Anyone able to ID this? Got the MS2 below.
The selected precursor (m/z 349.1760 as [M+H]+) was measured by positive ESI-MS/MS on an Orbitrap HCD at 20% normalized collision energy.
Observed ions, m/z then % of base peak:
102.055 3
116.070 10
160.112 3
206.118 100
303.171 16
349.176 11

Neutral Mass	348.1685
Precursor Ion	C18H25N2O5+
Fragments	303.171 C17H23N2O3+; 206.118 C12H16NO2+; 160.112 C11H14N+; 116.070 C5H10NO2+; 102.055 C4H8NO2+
Neutral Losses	CH2O2 (formic acid (or H2O + CO)) to 303.171
Formula	C18H24N2O5
Rdbe	8
Class	Carboxylic acids and derivatives / Amino acids, peptides, and analogues
Groups	carboxylic acid, amide, secondary amine, benzene ring, pyrrolidine
Name	Enalaprilat
Smiles	CC(NC(CCc1ccccc1)C(=O)O)C(=O)N1CCCC1C(=O)O
